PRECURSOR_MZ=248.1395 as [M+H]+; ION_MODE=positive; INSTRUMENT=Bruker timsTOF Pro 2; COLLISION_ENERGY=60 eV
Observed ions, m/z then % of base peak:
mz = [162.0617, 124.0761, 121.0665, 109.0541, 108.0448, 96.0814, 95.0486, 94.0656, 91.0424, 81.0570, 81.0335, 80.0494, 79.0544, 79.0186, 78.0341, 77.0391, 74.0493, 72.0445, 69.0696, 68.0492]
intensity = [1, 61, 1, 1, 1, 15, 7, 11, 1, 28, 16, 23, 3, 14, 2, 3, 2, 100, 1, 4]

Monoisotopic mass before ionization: 247.1321. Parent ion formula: C13H18N3O2+. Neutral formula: C13H17N3O2. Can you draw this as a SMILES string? Cc1cc(C)n(Cc2ccc(C(=O)N(C)C)o2)n1.
